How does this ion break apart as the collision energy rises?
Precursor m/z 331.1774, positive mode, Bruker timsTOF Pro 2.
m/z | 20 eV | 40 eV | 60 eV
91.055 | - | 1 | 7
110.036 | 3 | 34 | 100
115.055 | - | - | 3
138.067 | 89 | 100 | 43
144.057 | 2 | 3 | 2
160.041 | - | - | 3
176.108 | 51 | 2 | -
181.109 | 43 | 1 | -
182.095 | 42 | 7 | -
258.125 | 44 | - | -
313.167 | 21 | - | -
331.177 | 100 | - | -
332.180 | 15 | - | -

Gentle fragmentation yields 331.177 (C17H23N4O3+) as the main ion, while stronger fragmentation makes 110.036 (C4H4N3O+) the main ion.
PRECURSOR_TYPE: [M+H]+. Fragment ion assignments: 313.167 C17H21N4O2+, 181.109 C8H13N4O+, 176.108 C11H14NO+, 138.067 C6H8N3O+, 110.036 C4H4N3O+. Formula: C17H22N4O3. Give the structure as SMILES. CCn1nc(C)c(C(=O)N2CCOC(c3cccc(OC)c3)C2)n1.
